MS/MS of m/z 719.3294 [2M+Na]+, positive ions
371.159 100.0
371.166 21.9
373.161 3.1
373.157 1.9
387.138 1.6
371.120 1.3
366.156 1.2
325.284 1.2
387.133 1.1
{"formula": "C19H20N6O", "fragments": "371.159 C19H20N6NaO+", "instrument": "Bruker timsTOF Pro 2", "collision_energy": "40 eV", "ccs": "260.9"}
